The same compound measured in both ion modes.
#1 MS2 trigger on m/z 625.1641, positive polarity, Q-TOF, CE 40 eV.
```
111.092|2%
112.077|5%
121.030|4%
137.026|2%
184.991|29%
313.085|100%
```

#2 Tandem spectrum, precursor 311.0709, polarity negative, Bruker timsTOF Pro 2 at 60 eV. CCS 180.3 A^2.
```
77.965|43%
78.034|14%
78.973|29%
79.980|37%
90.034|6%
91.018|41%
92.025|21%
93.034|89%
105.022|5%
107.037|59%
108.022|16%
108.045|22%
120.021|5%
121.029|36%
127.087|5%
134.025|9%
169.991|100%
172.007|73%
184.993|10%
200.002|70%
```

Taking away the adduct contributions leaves 312.0784 from 625.1641 as [2M+H]+, 312.0782 from 311.0709 as [M-H]-.
Which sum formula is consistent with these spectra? C13H16N2O5S
Label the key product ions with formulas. from the [M-H]- precursor, 200.002 C7H6NO4S-; 172.007 C6H6NO3S-; 169.991 C6H4NO3S-; 93.034 C6H5O-; 77.965 NO2S-
Any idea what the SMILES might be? CC1NC(=O)CCC1NS(=O)(=O)c1ccc2c(c1)OCO2
